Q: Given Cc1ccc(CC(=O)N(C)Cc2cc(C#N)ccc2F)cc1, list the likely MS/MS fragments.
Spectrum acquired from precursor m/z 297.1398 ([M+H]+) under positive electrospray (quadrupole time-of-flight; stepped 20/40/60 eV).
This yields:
STRONG, 30-100%: 134.0405 [C8H5FN+]	297.1402 [C18H18FN2O+]	105.0701 [C8H9+]	107.0294 [C7H4F+]
MEDIUM, 5-30%: 165.0828 [C9H10FN2+]
WEAK, 0-5%: 238.1028 [C16H13FN+]	77.0385 [C6H5+]
CCS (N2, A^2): 173.4
